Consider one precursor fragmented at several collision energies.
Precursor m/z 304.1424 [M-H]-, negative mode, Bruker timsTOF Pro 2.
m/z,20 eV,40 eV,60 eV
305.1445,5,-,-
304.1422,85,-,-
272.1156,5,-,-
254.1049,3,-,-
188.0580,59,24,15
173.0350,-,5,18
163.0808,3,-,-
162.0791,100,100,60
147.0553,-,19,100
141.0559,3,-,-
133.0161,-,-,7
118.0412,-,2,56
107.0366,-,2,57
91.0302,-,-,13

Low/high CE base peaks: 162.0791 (C7H8N5-) / 147.0553 (C8H7N2O-).
fragments	188.0580 C8H6N5O-, 173.0350 C9H5N2O2-, 162.0791 C7H8N5-, 147.0553 C8H7N2O-, 118.0412 C6H4N3-
formula	C14H19N5O3
smiles	COC(=O)CCCCC(=O)Nc1cc(-c2nccn2C)n[nH]1
